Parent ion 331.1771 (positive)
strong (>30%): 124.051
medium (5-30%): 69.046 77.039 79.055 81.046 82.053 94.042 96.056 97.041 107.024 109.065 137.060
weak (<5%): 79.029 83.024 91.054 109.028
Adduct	[M+H]+
Neutral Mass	330.1692
Candidate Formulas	C17H22N4O3 (+1.9 ppm), C17H22F4N2 (-6.3 ppm), C14H26N4O3S (-8.3 ppm), C11H27ClN4O5 (+8.6 ppm); 38 CHNOPSFCl formulas within 10 ppm
Formula	C17H22N4O3
Fragments	137.060 C8H9O2+, 124.051 C5H6N3O+, 109.065 C7H9O+, 96.056 C4H6N3+, 82.053 C4H6N2+, 81.046 C4H5N2+, 77.039 C6H5+, 69.046 C3H5N2+
Smiles	COc1ccc2c(c1)OC(C)(C)CN(C(=O)Nc1cnn(C)c1)C2
Instrument	Bruker timsTOF Pro 2
Collision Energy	60 eV
Ccs	187.4
